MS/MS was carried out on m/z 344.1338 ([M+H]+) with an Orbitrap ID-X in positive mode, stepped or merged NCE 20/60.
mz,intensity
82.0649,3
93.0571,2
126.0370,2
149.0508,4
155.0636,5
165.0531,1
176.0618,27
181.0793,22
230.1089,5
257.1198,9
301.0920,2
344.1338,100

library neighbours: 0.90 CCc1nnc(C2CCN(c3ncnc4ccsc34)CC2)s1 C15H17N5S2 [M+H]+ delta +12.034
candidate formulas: C17H18FN5S (-0.5 ppm), C19H19ClFN3 (+4.0 ppm), C12H27ClN3O2PS (+4.4 ppm); 31 CHNOPSFCl formulas within 5 ppm
formula: C17H18FN5S
smiles: CCc1nnc(C2CCN(c3ncnc4ccc(F)cc34)CC2)s1
